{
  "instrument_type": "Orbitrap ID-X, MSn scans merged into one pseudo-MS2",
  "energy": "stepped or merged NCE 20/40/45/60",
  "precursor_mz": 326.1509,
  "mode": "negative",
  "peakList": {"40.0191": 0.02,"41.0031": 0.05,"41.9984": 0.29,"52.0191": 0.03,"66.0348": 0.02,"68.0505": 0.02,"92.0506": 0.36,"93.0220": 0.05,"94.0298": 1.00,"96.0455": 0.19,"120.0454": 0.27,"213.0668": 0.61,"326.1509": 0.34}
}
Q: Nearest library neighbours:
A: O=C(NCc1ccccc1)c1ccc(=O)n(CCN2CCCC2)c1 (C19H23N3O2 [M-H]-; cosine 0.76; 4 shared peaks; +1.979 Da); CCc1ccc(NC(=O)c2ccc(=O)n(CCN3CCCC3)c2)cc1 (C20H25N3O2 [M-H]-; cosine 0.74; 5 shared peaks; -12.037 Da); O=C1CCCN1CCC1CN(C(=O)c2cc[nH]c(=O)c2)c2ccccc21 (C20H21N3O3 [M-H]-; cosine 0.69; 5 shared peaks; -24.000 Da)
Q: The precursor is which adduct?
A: [M-H]-
Q: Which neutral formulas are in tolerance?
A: C18H21N3O3 (-0.4 ppm), C12H22N7O2P (+2.8 ppm), C13H30ClN3S2 (+3.7 ppm); 17 CHNOPSFCl formulas within 5 ppm
Q: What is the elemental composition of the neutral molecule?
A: C18H21N3O3
Q: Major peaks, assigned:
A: 213.0668 C12H9N2O2-; 120.0454 C7H6NO-; 94.0298 C5H4NO-; 92.0506 C6H6N-; 41.9984 CNO-
Q: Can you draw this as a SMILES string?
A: O=C(Nc1ccccc1)c1ccc(=O)n(CCN2CCOCC2)c1
Q: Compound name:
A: 1-[2-(MORPHOLIN-4-YL)ETHYL]-6-OXO-N-PHENYL-1,6-DIHYDROPYRIDINE-3-CARBOXAMIDE
